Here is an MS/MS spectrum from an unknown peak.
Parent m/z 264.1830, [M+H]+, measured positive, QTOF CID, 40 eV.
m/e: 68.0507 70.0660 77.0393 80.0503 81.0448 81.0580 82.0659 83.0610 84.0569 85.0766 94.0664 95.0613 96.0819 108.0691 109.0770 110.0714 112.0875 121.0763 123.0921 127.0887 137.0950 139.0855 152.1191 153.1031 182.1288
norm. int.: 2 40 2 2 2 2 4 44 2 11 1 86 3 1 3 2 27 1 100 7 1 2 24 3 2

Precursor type [M+H]+; M(neutral) = 264.1830 - 1.0073 = 263.1757 Da.
Candidates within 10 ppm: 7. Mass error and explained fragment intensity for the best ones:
C10H22FN5O2 -0.1 ppm, 38%
C11H26N3O2P -2.1 ppm, 38%
C13H21N5O +4.2 ppm, 100%
C10H25N5OS -8.6 ppm, 38%
Best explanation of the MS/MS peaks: C13H21N5O (+4.2 ppm, RDBE 6).
Taking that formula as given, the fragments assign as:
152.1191 C8H14N3+, loss of C5H8N2O
123.0921 C7H11N2+, loss of C6H11N3O
112.0875 C5H10N3+, loss of C8H12N2O
95.0613 C5H7N2+, loss of C8H15N3O
85.0766 C4H9N2+, loss of C9H13N3O
83.0610 C4H7N2+, loss of C9H15N3O
70.0660 C4H8N+, loss of C9H14N4O
Answer: C13H21N5O, N(Cc1noc(CCC)n1)C(C)Cn1cc(C)cn1
